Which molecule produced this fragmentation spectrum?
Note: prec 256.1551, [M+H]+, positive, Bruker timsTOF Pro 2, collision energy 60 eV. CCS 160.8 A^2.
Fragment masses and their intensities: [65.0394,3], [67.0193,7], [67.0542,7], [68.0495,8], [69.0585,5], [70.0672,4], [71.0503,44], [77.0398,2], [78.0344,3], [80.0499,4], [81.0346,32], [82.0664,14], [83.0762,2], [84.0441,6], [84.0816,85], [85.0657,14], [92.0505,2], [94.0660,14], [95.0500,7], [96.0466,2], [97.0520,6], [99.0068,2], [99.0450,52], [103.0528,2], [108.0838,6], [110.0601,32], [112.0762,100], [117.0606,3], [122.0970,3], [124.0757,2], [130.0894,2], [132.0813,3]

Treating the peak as [M+H]+ leaves a neutral of 256.1551 - 1.0073 = 255.1478 Da.
How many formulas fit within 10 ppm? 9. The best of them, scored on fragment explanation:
C14H17N5 -2.2 ppm, 62%
C13H21NO4 +3.0 ppm, 95%
C11H23F2NOS +3.8 ppm, 35%
C11H18FN5O -6.7 ppm, 86%
m/z 99.0450 unexplained by C11H18FN5O; explained by C13H21NO4 as C5H7O2+.
Selected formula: C13H21NO4 (error +3.0 ppm, RDBE 4).
Taking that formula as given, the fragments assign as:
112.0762 C6H10NO+, loss of C7H12O3
99.0450 C5H7O2+, loss of C8H15NO2
84.0816 C5H10N+, loss of C8H12O4
81.0346 C5H5O+, loss of C8H17NO3
71.0503 C4H7O+, loss of C9H15NO3
For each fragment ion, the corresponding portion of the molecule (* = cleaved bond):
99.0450 *C1CC(C(=O)O)C1
84.0816 *C1CC(N(*)C)C1
81.0346 *C(=O)C1CC(*)C1
71.0503 *OC1(*)CCC1
This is (1s,3s)-3-[2-(1-methoxycyclobutyl)-N-methylacetamido]cyclobutane-1-carboxylic acid (C13H21NO4): CN(C(=O)CC1(OC)CCC1)C1CC(C(=O)O)C1
Isomers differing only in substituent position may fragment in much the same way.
